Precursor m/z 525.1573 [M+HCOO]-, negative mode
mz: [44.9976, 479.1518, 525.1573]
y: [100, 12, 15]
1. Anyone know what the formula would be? C22H29ClN4O4S
2. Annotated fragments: 479.1518 C22H28ClN4O4S-
3. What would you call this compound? 1-{[1-(4-CHLOROPHENYL)-3,5-DIMETHYL-1H-PYRAZOL-4-YL]SULFONYL}-N-[(OXOLAN-2-YL)METHYL]PIPERIDINE-4-CARBOXAMIDE
4. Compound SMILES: Cc1nn(-c2ccc(Cl)cc2)c(C)c1S(=O)(=O)N1CCC(C(=O)NCC2CCCO2)CC1
5. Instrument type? Orbitrap ID-X
6. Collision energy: 15% (normalized)
